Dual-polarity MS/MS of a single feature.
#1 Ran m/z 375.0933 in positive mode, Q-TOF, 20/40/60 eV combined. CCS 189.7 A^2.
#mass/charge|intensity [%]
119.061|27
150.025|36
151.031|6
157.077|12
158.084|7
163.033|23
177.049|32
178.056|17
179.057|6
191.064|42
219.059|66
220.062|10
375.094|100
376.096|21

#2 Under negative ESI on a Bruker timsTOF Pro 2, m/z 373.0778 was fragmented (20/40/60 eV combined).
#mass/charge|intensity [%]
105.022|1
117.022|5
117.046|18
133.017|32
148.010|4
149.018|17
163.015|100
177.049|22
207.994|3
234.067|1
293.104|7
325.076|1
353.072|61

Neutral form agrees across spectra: 374.0860 from 375.0933 as [M+H]+, 374.0851 from 373.0778 as [M-H]-.
1. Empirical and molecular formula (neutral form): C17H15FN4O3S
2. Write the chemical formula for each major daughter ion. from the [M+H]+ precursor, 178.056 C9H10N2S+, 150.025 C7H6N2S+, 119.061 C7H7N2+
3. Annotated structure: CCn1c(SCC(=O)Nc2cc([N+](=O)[O-])ccc2F)nc2ccccc21
